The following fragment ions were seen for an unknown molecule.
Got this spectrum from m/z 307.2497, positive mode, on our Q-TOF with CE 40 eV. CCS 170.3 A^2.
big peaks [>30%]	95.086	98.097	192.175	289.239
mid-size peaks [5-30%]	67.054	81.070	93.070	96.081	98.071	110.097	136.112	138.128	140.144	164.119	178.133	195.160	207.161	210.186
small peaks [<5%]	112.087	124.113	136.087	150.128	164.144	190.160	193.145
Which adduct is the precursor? [M+H]+. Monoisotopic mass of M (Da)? 306.2420. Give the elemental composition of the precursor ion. C17H31N4O+. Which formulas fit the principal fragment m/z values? 289.239 C17H29N4+, 192.175 C13H22N+, 95.086 C7H11+. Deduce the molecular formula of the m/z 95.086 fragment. C7H11+. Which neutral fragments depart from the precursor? H2O (water) to 289.239. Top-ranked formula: C17H30N4O. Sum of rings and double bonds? 5. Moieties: alcohol; tertiary amine; piperidine. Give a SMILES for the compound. Cc1nc(C)n(CC2CCCN(CC3(O)CCCCC3)C2)n1.
